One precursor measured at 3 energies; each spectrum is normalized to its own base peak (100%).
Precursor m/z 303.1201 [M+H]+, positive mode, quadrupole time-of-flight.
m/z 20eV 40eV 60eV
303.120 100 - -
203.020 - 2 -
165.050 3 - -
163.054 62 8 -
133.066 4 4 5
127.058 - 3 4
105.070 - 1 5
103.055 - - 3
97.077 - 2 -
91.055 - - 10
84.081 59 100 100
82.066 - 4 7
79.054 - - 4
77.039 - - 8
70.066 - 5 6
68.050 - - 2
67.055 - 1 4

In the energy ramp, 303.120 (C13H23N2O2S2+) starts as the base peak and 84.081 (C5H10N+) ends as it.
What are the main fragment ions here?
84.081 C5H10N+
Formula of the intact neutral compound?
C13H22N2O2S2
Annotated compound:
5-tert-butyl-N-[(3S)-piperidin-3-yl]thiophene-2-sulfonamide
Deduced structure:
CC(C)(C)c1ccc(S(=O)(=O)NC2CCCNC2)s1
